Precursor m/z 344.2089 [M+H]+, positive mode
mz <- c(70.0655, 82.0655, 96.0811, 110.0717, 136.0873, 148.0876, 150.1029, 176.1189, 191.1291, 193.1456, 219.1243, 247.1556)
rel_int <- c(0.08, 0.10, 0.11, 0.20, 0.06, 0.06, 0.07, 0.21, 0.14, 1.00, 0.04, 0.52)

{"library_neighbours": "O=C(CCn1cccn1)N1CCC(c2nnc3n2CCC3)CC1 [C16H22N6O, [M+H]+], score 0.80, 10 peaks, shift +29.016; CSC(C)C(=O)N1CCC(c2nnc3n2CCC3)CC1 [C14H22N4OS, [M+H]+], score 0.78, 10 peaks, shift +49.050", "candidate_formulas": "C18H25N5O2 (+2.3 ppm), C13H23F2N9 (-8.2 ppm), C11H30N5O5P (+9.2 ppm), C23H25N3 (-9.4 ppm), C16H24F3N5 (+9.4 ppm); 28 CHNOPSFCl formulas within 10 ppm", "formula": "C18H25N5O2", "fragments": "247.1556 C13H19N4O+; 193.1456 C10H17N4+; 176.1189 C10H14N3+", "diagnostic_ions": "70.0655 = pyrrolinium (proline/pyrrolidine immonium)", "groups": "amide; lactam; piperidine", "smiles": "O=C(C1CC(=O)N(C2CC2)C1)N1CCC(c2nnc3n2CCC3)CC1", "instrument": "Bruker timsTOF Pro 2", "collision_energy": "60 eV", "ccs": "173.2"}
